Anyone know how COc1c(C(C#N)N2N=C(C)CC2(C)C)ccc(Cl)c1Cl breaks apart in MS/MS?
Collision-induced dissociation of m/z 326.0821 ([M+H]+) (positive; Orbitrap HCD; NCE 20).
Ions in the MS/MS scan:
++ [5 to 30%]: 213.982, 326.082
+++ [over 30%]: 97.076, 112.099
